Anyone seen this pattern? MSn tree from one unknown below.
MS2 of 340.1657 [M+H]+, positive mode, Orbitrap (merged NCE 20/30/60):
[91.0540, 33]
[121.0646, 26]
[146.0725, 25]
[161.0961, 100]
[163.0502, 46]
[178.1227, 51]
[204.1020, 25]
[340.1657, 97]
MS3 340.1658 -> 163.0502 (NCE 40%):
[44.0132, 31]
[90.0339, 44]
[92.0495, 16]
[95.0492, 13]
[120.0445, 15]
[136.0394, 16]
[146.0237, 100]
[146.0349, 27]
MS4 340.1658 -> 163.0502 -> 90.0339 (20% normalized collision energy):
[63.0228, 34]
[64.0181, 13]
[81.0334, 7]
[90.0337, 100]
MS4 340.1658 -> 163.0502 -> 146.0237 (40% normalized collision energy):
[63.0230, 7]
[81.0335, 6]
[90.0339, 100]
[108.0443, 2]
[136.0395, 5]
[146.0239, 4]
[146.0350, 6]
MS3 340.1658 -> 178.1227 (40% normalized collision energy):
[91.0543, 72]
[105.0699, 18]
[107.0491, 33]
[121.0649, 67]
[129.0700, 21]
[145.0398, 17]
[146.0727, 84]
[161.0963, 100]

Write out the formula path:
C19H22N3O3+ -(C11H15NO)-> C8H7N2O2+ -(C2H3NO2)-> C6H4N+
C19H22N3O3+ -(C11H15NO)-> C8H7N2O2+ -(H3N)-> C8H4NO2+
C19H22N3O3+ -(C8H6N2O2)-> C11H16NO+
Identify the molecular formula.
C19H21N3O3
Structure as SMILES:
COc1ccc(C2CCN(C(=O)Nc3ccc(C(N)=O)cc3)C2)cc1
